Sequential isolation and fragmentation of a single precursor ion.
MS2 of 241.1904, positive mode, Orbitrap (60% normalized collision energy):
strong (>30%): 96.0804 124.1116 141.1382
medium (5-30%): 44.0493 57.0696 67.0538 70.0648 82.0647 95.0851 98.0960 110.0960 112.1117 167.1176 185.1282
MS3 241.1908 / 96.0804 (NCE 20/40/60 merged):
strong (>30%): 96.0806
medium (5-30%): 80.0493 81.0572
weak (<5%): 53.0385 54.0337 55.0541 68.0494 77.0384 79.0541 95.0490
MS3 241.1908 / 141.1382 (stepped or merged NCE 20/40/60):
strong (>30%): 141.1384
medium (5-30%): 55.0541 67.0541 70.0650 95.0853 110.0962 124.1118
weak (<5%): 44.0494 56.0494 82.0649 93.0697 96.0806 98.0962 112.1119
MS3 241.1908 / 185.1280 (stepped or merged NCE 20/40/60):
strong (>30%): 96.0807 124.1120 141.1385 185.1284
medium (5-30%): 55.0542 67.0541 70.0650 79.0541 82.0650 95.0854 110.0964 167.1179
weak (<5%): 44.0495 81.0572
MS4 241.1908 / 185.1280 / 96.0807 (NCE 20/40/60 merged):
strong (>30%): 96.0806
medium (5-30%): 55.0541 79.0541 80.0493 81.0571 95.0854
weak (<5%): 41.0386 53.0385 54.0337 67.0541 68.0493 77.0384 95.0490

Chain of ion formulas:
C13H25N2O2+, minus C7H15NO2 gives C6H10N+
C13H25N2O2+, minus C5H8O2 gives C8H17N2+
C13H25N2O2+, minus C4H8 gives C9H17N2O2+, minus C3H7NO2 gives C6H10N+
ADDUCT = [M+H]+
FORMULA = C13H24N2O2
SMILES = CC(C)(C)OC(=O)N1CCC2NCCCC2C1
